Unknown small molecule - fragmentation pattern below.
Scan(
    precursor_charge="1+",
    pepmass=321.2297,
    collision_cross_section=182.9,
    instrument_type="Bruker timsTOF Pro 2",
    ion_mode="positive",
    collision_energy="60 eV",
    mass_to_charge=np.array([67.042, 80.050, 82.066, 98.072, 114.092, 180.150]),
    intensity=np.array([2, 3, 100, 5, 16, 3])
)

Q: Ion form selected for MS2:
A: [M+H]+
Q: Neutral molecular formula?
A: C17H28N4O2
Q: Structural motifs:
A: amide; methoxy; tertiary amine; pyrrolidine; pyrazole
Q: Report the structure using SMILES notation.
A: COC1CC(C(=O)Nc2cc(C3CCCCC3)nn2C)N(C)C1
